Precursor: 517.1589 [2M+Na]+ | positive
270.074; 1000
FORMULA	C13H13NO4
FRAGMENTS	270.074 C13H13NNaO4+
INSTRUMENT	Bruker timsTOF Pro 2
COLLISION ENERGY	20 eV
CCS	221.3
